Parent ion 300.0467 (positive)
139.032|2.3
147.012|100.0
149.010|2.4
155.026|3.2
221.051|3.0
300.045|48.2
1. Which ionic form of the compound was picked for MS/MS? [M+H]+
2. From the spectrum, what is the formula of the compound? C13H14ClNO3S
3. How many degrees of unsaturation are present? 7
4. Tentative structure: CS(=O)(=O)C1(C(=O)N2Cc3ccc(Cl)cc3C2)CC1
5. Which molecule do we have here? 5-chloro-2-(1-methanesulfonylcyclopropanecarbonyl)-2,3-dihydro-1H-isoindole
6. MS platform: Bruker timsTOF Pro 2
7. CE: 20 eV
8. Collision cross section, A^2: 165.8
